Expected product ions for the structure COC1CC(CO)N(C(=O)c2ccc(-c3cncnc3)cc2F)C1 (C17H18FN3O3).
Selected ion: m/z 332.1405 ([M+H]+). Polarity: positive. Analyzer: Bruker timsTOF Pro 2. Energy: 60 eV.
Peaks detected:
over 30%: 126.0342, 146.0406, 201.0466
5 to 30%: 99.0230, 119.0293, 154.0407, 173.0517
up to 5%: 75.0231, 82.0645, 95.0288, 100.0180, 153.0450
Collision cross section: 179.3
